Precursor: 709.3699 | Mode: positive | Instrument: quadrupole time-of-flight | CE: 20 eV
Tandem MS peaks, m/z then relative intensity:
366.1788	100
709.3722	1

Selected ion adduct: [2M+Na]+. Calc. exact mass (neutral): 343.1896. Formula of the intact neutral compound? C19H25N3O3. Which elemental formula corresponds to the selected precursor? C38H50N6NaO6+. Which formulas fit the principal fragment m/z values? 366.1788 C19H25N3NaO3+.
